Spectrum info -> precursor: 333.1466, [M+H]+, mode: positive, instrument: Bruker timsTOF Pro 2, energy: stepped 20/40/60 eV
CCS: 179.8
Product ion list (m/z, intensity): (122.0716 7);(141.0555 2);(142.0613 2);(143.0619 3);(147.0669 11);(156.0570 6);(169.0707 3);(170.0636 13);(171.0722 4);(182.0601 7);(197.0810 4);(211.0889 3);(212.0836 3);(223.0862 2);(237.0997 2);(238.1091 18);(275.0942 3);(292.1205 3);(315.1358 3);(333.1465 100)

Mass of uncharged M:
332.1386
Which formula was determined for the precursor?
C18H17N6O+
Exercise: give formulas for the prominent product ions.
238.1091 C13H12N5+; 147.0669 C7H7N4+
m/z 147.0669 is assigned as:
C7H7N4+
The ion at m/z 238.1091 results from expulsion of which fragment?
C5H5NO
Anyone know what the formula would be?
C18H16N6O
Index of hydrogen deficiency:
14
Contained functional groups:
aniline nitrogen; benzene ring; pyridine; pyrazole; pyrimidine
Connectivity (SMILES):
Cc1nc(Nc2cccc(Oc3ccccn3)c2)c2cnn(C)c2n1
